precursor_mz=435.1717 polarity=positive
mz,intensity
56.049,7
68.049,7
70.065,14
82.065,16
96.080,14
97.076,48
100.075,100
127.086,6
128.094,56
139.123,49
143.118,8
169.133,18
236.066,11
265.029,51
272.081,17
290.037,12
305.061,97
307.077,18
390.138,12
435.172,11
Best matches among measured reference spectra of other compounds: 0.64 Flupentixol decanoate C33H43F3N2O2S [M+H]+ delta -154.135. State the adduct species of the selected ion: [M+H]+. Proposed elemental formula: C23H25F3N2OS. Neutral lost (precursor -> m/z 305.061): C6H14N2O. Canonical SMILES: OCCN1CCN(CCC=C2c3ccccc3Sc3ccc(C(F)(F)F)cc32)CC1. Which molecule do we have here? Flupenthixol. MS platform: Orbitrap ID-X. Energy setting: NCE 45%.
